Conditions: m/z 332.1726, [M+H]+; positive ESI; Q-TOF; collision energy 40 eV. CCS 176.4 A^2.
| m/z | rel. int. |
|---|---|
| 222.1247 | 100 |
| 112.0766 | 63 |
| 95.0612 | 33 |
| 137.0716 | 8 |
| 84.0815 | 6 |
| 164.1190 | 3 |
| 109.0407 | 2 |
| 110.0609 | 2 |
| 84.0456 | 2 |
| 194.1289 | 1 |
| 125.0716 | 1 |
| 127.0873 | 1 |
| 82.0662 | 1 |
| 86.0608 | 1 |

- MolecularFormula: C16H21N5O3
- Enter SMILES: CC1CN(Cc2nc(C3CC3)no2)CC(c2nc(C3CC3)no2)O1
